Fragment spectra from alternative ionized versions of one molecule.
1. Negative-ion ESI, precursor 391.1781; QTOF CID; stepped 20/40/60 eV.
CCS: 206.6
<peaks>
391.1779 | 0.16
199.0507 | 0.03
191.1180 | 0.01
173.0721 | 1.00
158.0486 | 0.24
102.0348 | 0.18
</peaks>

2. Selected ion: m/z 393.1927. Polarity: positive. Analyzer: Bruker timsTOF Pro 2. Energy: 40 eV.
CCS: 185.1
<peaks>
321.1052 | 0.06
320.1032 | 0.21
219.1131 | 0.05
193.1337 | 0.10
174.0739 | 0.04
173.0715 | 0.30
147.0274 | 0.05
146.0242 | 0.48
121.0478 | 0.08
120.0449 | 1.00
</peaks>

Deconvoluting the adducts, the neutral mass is 392.1854 from 391.1781 as [M-H]-, 392.1854 from 393.1927 as [M+H]+.
1. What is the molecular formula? C22H24N4O3
2. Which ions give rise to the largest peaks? from the [M-H]- precursor, 199.0507 C11H7N2O2-, 173.0721 C10H9N2O-, 158.0486 C9H6N2O-, 102.0348 C7H4N-
3. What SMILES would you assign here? CCN(CC)C(=O)c1ccc(NC(=O)Cc2nn(C)c(=O)c3ccccc23)cc1
4. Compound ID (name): N,N-diethyl-4-[2-(3-methyl-4-oxo-3,4-dihydrophthalazin-1-yl)acetamido]benzamide
